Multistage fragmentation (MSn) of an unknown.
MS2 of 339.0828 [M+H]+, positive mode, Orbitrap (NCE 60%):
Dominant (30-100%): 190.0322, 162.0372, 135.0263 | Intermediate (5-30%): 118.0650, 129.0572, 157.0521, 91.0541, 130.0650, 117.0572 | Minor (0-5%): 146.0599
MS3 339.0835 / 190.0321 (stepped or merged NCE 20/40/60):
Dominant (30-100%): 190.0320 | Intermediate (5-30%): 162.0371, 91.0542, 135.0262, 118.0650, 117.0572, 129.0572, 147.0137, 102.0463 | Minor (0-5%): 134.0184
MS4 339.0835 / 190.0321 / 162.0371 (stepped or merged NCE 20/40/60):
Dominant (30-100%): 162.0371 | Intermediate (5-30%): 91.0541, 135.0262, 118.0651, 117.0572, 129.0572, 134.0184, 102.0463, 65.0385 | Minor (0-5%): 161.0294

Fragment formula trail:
C15H19N2O3S2+, minus C5H11NO2S gives C10H8NOS+, minus CO gives C9H8NS+
- Which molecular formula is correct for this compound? C15H18N2O3S2
- Identify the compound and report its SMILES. O=S(C)(=O)C1CCN(C(=O)c2c[nH]cc2-c2ccc(C)s2)C1
